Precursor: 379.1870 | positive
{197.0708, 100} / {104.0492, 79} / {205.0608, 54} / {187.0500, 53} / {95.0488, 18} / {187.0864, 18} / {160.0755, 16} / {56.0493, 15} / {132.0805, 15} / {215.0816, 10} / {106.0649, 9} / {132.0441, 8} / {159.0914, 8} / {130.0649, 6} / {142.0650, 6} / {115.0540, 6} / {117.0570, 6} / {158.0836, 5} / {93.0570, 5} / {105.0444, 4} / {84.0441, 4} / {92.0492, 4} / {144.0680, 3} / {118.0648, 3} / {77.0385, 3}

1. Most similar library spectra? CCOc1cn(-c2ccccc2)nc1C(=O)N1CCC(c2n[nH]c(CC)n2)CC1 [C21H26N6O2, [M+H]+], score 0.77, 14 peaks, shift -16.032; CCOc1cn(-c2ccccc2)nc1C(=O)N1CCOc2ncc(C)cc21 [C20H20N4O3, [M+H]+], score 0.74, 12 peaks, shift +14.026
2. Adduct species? [M+H]+
3. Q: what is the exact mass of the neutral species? 378.1804
4. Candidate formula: C20H22N6O2
5. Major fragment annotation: 215.0816 C12H11N2O2+; 197.0708 C12H9N2O+; 187.0864 C11H11N2O+; 187.0500 C10H7N2O2+; 56.0493 C3H6N+
6. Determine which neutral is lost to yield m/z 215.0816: C8H12N4
7. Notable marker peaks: 77.0385 = phenyl
8. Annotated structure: n1cccnc1N1CCN(C(=O)c2nn(-c3ccccc3)cc2OCC)CC1
9. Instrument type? Orbitrap ID-X
10. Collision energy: NCE 60
